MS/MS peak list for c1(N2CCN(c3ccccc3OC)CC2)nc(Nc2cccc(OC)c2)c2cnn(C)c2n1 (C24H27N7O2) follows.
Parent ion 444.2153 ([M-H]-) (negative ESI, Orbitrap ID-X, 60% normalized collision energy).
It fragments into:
[67.030, 23]
[107.037, 34]
[277.083, 15]
[279.099, 52] C14H11N6O-
[293.115, 76] C15H13N6O-
[295.130, 100] C15H15N6O-
